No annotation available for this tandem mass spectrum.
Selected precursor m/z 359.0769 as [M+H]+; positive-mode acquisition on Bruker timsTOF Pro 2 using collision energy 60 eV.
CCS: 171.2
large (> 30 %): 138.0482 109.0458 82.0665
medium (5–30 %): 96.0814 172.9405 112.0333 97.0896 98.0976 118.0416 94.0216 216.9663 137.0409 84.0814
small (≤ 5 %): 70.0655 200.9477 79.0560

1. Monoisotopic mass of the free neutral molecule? 358.0692
2. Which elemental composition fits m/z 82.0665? C5H8N+
3. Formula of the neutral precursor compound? C15H20BrFN2O2
4. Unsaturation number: 6
5. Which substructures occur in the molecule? amide, primary amine, benzene ring, piperidine, aryl fluoride, aryl bromide
6. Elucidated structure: CC(Oc1ccc(F)cc1Br)C(=O)N1CCC(N)CC1C
7. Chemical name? 1-(4-amino-2-methylpiperidin-1-yl)-2-(2-bromo-4-fluorophenoxy)propan-1-one
